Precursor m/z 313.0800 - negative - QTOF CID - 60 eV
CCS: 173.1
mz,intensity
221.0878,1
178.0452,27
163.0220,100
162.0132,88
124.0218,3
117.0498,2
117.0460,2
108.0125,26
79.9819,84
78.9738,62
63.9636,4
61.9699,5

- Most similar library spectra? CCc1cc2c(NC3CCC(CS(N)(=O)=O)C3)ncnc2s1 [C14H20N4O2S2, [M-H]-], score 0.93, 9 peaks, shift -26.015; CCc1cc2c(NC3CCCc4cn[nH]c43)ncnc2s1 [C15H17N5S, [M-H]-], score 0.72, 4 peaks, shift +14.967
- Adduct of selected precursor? [M-H]-
- Neutral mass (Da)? 314.0871
- Candidate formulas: C12H24ClO3PS (+0.1 ppm), C12H18N4O2S2 (+0.5 ppm), C12H12F6N2O (+6.0 ppm); 63 CHNOPSFCl formulas within 10 ppm
- What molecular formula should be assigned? C12H18N4O2S2
- Fragment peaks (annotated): 162.0132 C7H4N3S-, 79.9819 H2NO2S-, 78.9738 HNO2S-
- Structure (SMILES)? CCc1cc2c(NCCNS(=O)(=O)CC)ncnc2s1
